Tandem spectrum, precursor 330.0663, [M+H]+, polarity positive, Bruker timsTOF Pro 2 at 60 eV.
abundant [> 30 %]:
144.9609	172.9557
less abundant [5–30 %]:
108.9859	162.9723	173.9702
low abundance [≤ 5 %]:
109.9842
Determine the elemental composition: C15H17Cl2NO3. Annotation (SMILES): O=C(O)CCC1CCCN(C(=O)c2ccc(Cl)cc2Cl)C1.
